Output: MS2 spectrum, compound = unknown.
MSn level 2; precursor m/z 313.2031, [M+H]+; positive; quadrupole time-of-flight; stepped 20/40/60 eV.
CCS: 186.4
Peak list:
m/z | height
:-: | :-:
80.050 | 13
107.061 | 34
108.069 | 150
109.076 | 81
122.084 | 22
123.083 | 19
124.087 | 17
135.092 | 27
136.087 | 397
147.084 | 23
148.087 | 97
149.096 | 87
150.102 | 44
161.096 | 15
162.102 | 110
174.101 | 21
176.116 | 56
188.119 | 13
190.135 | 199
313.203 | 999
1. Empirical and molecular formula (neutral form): C18H24N4O
2. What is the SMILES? COc1cccc(NC2CCN(c3cc(C)nc(C)n3)CC2)c1
